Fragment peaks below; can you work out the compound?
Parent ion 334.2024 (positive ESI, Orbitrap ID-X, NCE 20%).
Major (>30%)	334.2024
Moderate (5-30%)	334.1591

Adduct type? [M+H]+
Predicted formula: C20H23N5
Canonical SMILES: Cc1cc2ncnc(N3CC4CN(Cc5ccccc5)CC4C3)c2[nH]1
